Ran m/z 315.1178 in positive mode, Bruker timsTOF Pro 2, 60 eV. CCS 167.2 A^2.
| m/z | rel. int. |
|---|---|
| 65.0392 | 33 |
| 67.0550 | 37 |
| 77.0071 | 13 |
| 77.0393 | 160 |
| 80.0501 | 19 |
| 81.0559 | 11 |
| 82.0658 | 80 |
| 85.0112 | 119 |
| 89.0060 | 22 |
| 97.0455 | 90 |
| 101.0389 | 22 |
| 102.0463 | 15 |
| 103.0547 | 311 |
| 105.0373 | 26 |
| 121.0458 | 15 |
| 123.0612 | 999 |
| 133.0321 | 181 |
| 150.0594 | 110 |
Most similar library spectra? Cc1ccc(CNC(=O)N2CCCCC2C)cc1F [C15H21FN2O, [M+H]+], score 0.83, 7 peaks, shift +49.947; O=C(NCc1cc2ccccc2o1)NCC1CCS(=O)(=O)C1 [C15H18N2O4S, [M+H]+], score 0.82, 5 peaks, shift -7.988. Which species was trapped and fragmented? [M+H]+. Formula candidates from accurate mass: C14H19FN2O3S (+1.5 ppm), C13H21ClF2O4 (+2.8 ppm), C8H20FN6O2PS (+4.8 ppm), C11H18ClF3N4O (-5.1 ppm), C14H16F2N2O4 (+8.6 ppm); 50 CHNOPSFCl formulas within 10 ppm. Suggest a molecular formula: C14H19FN2O3S. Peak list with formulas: 150.0594 C5H12NO2S+, 133.0321 C5H9O2S+, 123.0612 C8H8F+, 103.0547 C8H7+, 85.0112 C4H5S+. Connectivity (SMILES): Cc1ccc(CNC(=O)NCC2CCCS2(=O)=O)cc1F.
